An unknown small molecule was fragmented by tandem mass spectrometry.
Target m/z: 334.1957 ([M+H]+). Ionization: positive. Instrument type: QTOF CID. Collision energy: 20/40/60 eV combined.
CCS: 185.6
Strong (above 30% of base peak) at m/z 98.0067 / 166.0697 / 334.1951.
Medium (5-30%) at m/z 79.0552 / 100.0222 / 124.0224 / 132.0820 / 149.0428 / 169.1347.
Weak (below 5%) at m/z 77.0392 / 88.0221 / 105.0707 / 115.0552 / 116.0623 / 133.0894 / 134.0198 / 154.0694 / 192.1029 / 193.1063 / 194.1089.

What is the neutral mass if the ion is [M+H]+? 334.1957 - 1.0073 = 333.1884 Da.
Of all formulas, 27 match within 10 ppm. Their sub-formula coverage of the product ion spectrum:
C15H28FN3O2S -0.6 ppm, 89%
C18H27N3OS +2.8 ppm, 96%
C11H24FN9S +7.5 ppm, 89%
Note: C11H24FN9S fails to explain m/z 169.1347, but C18H27N3OS accounts for it as C9H17N2O+.
Top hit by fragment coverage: C18H27N3OS [+2.8 ppm, RDBE 7]
Subformula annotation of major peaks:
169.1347 C9H17N2O+, loss of C9H11NS
166.0697 C9H12NS+, loss of C9H16N2O
149.0428 C9H9S+, loss of C9H19N3O
133.0894 C9H11N+, loss of C9H17N2OS
132.0820 C9H10N+, loss of C9H18N2OS
124.0224 C6H6NS+, loss of C12H22N2O
100.0222 C4H6NS+, loss of C14H22N2O
98.0067 C4H4NS+, loss of C14H24N2O
79.0552 C6H7+, loss of C12H21N3OS
Observed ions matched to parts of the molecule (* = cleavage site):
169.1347 *N1CCC(NC(=O)C2CC2)CC1
166.0697 *Cc1cnc(C2CCCC2)s1
100.0222 *Cc1cnc(*)s1
98.0067 *Cc1cnc(*)s1
Annotation: O=C(NC1CCN(Cc2cnc(C3CCCC3)s2)CC1)C1CC1, C18H27N3OS
